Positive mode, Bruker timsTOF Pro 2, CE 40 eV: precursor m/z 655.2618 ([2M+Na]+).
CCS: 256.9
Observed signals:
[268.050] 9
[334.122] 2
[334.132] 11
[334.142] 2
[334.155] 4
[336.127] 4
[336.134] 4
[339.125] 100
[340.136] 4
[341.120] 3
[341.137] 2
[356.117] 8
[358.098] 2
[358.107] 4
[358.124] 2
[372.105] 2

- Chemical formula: C16H20N4OS
- Compound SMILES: CC(C)(c1ccccc1)c1nnc(NC(=O)N2CCCC2)s1
